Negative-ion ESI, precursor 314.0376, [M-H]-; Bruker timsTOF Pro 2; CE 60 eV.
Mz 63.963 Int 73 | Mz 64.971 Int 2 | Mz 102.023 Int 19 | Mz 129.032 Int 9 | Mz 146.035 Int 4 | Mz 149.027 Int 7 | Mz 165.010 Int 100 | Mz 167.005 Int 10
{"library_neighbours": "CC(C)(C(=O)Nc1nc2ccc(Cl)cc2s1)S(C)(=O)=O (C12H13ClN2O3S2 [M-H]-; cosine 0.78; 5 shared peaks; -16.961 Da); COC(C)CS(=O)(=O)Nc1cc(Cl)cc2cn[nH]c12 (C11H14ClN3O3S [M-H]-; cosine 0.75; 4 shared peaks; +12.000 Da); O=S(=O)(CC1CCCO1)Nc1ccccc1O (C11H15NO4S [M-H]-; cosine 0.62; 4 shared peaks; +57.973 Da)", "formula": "C12H14ClN3O3S", "precursor_ion": "C12H13ClN3O3S-", "fragments": "149.027 C5H9O3S-; 63.963 O2S-", "smiles": "COCC1(S(=O)(=O)Nc2ccc(Cl)c3cn[nH]c23)CC1", "name": "N-(4-chloro-1H-indazol-7-yl)-1-(methoxymethyl)cyclopropane-1-sulfonamide"}
